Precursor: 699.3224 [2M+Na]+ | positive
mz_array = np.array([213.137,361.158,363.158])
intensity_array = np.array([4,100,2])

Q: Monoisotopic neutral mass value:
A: 338.1664
Q: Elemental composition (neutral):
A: C17H26N2O3S
Q: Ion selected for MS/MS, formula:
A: C34H52N4NaO6S2+
Q: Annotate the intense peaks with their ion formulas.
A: 213.137 C12H18N2Na+
Q: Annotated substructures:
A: amide, sulfone, aniline nitrogen, benzene ring
Q: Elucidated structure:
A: CCC1CN(C)c2ccccc2CN1C(=O)CS(=O)(=O)C(C)C
Q: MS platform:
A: Bruker timsTOF Pro 2
Q: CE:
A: 40 eV
Q: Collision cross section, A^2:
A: 252.2
